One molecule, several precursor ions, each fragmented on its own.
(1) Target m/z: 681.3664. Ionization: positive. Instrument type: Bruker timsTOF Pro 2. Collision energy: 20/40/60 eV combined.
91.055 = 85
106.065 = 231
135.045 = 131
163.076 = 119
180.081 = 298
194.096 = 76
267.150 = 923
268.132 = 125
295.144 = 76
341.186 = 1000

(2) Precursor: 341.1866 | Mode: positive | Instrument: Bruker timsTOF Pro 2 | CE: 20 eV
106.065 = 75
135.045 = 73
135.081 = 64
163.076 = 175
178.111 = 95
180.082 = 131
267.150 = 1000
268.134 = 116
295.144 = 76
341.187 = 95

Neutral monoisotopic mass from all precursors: 340.1796 from 681.3664 as [2M+H]+, 340.1793 from 341.1866 as [M+H]+.
Deduce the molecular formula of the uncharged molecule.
C20H24N2O3
Main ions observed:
from the [M+H]+ precursor, 268.134 C17H18NO2+; 267.150 C17H19N2O+; 180.082 C13H10N+; 178.111 C10H14N2O+; 163.076 C10H11O2+
Which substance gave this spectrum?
ethyl 2-({4-[(dimethylcarbamoyl)methyl]phenyl}amino)-2-phenylacetate
Deduced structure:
CCOC(=O)C(Nc1ccc(CC(=O)N(C)C)cc1)c1ccccc1
